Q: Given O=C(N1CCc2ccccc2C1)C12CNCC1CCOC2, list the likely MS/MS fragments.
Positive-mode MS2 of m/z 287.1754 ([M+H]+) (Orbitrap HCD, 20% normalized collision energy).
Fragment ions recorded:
82.0650; 2,
126.0912; 16,
134.0964; 11,
146.0964; 5,
154.0862; 38,
287.1756; 100
